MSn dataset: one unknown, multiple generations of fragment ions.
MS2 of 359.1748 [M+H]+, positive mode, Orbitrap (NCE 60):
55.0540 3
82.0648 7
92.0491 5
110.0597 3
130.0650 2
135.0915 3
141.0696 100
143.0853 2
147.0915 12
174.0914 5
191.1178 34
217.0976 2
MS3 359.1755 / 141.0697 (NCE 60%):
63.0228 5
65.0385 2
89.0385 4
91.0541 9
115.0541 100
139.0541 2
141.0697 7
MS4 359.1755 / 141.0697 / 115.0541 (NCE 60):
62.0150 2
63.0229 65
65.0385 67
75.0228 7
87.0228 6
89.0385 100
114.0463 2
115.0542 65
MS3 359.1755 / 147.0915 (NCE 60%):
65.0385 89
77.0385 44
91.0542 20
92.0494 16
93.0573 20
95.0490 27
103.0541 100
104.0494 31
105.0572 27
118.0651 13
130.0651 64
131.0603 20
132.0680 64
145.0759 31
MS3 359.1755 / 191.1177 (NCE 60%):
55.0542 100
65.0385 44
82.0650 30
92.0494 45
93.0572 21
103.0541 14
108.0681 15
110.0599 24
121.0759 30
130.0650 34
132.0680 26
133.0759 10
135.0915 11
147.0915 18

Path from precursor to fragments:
C23H23N2O2+, minus C12H14N2O2 gives C11H9+, minus C2H2 gives C9H7+
C23H23N2O2+, minus C14H12O2 gives C9H11N2+
C23H23N2O2+, minus C12H8O gives C11H15N2O+
- Formula: C23H22N2O2
- Proposed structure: O=C(Cc1cccc2ccccc12)Nc1cccc(N2CCCCC2=O)c1
